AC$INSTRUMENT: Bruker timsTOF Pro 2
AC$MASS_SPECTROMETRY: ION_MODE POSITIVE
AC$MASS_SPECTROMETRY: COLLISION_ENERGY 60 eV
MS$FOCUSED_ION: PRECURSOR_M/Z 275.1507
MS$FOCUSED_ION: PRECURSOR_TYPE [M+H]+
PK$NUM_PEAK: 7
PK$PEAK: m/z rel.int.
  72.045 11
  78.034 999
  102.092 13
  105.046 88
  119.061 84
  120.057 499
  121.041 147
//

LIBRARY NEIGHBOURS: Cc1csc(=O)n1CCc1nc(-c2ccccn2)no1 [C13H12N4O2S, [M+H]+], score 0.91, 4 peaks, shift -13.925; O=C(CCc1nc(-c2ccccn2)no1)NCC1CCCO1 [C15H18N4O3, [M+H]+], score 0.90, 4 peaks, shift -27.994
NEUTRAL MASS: 274.1430
FORMULA: C14H18N4O2
PRECURSOR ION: C14H19N4O2+
FRAGMENTS: 120.057 C6H6N3+, 78.034 C5H4N+
SMILES: CC(C)(C)C(=O)NCCc1nc(-c2ccccn2)no1
